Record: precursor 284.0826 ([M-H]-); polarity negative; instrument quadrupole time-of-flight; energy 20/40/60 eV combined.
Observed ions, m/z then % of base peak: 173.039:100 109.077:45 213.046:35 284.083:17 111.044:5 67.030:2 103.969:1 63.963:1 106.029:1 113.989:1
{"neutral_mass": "285.0896", "precursor_ion": "C10H14N5O3S-", "formula": "C10H15N5O3S", "rdbe": "6", "groups": "aniline nitrogen; sulfonamide; imidazole", "smiles": "CC(C)n1cnc(S(=O)(=O)Nc2noc(CC)n2)c1"}
